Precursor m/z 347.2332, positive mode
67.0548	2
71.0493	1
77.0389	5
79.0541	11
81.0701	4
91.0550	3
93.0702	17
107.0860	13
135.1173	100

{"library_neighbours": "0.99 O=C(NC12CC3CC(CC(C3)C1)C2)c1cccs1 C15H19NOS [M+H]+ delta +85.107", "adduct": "[M+H]+", "formula": "C20H30N2O3", "fragments": "135.1173 C10H15+; 107.0860 C8H11+; 93.0702 C7H9+; 81.0701 C6H9+; 79.0541 C6H7+", "smiles": "O=C(N1CCN(C(=O)C23CC4CC(CC(C4)C2)C3)CC1)C1(O)CCC1", "name": "1-[4-(adamantane-1-carbonyl)piperazine-1-carbonyl]cyclobutan-1-ol", "instrument": "Bruker timsTOF Pro 2", "collision_energy": "60 eV", "ccs": "188.1"}
